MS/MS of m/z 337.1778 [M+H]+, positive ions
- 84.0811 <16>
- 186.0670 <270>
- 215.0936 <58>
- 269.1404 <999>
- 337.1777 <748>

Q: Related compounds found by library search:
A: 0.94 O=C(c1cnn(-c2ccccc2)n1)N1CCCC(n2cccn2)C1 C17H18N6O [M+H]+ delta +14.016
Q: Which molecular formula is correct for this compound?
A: C18H20N6O
Q: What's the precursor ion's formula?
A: C18H21N6O+
Q: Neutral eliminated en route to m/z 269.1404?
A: C3H4N2
Q: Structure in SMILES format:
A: Cc1cccc(-n2ncc(C(=O)N3CCCC(n4cccn4)C3)n2)c1
Q: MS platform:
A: Bruker timsTOF Pro 2
Q: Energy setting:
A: 20 eV
Q: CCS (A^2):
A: 184.3
